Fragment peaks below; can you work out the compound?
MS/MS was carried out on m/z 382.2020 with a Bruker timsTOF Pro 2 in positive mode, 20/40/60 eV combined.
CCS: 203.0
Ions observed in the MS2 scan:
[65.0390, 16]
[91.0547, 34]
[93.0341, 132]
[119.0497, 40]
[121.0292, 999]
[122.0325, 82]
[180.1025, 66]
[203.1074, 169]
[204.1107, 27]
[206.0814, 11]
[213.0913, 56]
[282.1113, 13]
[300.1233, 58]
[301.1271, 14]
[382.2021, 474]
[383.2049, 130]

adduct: [M+H]+
formula: C23H27NO4
groups: amide, phenol, benzene ring, morpholine
smiles: O=C(c1ccc(OC2CCCCC2)cc1)N1CCOC(c2cccc(O)c2)C1
